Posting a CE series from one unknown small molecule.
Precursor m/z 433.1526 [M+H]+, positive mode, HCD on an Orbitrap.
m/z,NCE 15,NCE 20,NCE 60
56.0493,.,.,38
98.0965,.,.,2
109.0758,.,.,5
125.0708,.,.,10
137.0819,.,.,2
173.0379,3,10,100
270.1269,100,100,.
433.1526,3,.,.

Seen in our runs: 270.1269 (C12H20N3O2S+) tops the low-energy scan, 173.0379 (C6H9N2O2S+) tops the high-energy scan.
1. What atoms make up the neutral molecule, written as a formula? C18H23F3N4O3S
2. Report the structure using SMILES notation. Cc1nn(C)c(C)c1S(=O)(=O)N1CCC(COc2cccc(C(F)(F)F)n2)CC1
